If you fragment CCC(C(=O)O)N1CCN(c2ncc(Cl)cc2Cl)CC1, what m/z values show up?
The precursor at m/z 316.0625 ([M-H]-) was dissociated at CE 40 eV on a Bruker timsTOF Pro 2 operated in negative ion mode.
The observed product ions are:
Intense (over 30%) at m/z 153.0222 [C7H6ClN2-]; 124.9913 [C5H2ClN2-]; 160.9672 [C5H3Cl2N2-]; 272.0733 [C12H16Cl2N3-]; 167.0380 [C8H8ClN2-]; 186.9841 [C7H5Cl2N2-].
Moderate (5 to 30%) at m/z 126.0113; 127.0069 [C5H4ClN2-]; 82.0662 [C5H8N-]; 131.0622 [C8H7N2-].
Faint (up to 5%) at m/z 151.0062 [C7H4ClN2-]; 141.0232 [C6H6ClN2-].
